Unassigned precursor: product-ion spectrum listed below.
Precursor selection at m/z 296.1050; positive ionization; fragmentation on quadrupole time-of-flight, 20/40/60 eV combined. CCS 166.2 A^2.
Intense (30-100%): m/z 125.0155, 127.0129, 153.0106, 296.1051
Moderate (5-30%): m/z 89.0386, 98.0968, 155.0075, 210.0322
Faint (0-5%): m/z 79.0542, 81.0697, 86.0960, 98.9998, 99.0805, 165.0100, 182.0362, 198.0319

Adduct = [M+H]+
Precursor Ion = C15H19ClNO3+
Fragments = 210.0322 C10H9ClNO2+; 153.0106 C8H6ClO+; 125.0155 C7H6Cl+; 98.0968 C6H12N+; 89.0386 C7H5+
Diagnostic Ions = 125.0155 = chlorobenzyl
Formula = C15H18ClNO3
Rdbe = 7
Smiles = CCC1(CNC(=O)C2COc3ccc(Cl)cc32)COC1
